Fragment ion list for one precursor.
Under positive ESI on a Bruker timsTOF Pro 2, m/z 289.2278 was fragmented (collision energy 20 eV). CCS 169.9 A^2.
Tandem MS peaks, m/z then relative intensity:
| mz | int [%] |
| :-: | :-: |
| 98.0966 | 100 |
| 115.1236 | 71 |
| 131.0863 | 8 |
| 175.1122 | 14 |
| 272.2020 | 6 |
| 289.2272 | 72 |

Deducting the [M+H]+ adduct from the precursor gives 289.2278 - 1.0073 = 288.2205 Da.
Mass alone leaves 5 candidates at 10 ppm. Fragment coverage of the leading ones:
C18H28N2O +1.2 ppm, 100%
C15H29FN2O2 -2.7 ppm, 89%
C16H33O2P -4.5 ppm, 0%
C17H33ClO -5.1 ppm, 0%
C11H25FN8 +6.6 ppm, 89%
Going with C18H28N2O here - most fragments fit it, +1.2 ppm off, RDBE 6.
Can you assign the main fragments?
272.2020 C18H26NO+, loss of ammonia (H3N)
175.1122 C12H15O+, loss of C6H14N2
131.0863 C10H11+, loss of C8H18N2O
115.1236 C6H15N2+, loss of C12H14O
98.0966 C6H12N+, loss of C12H17NO
The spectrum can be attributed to 1-(4-amino-2-methylpiperidin-1-yl)-5-(4-methylphenyl)pentan-1-one, C18H28N2O, C1CN(C(=O)CCCCc2ccc(C)cc2)C(C)CC1N.
